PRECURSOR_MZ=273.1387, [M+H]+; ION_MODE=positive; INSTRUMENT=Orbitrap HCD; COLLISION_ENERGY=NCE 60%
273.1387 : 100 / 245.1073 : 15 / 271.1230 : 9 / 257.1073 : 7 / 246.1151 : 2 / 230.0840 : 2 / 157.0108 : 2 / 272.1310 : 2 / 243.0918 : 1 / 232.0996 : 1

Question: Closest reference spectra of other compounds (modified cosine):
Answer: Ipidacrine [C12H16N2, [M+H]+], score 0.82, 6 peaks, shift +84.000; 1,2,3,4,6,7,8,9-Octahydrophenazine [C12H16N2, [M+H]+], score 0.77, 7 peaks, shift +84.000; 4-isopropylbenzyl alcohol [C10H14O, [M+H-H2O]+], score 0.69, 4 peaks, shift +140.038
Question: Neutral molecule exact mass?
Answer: 272.1313
Question: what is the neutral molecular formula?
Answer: C19H16N2
Question: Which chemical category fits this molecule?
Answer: Organoheterocyclic compounds > Indoles and derivatives
Question: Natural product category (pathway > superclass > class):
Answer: Alkaloids / Tryptophan alkaloids / Carboline alkaloids
Question: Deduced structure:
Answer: c1ccc2c3ccn4cc5c(cc4c-3nc2c1)CCCC5
Question: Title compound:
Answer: Sempervirene
